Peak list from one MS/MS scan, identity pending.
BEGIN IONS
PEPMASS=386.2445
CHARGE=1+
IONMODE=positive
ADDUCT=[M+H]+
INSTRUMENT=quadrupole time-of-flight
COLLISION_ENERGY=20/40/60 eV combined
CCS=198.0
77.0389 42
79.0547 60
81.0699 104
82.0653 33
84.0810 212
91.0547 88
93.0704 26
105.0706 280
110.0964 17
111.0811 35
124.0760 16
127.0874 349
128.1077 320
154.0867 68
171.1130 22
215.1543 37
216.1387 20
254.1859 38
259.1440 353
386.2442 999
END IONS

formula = C22H31N3O3
smiles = O=C(CCc1ccccc1)N1CCC(NC(=O)N2CC3(CCOCC3)C2)CC1
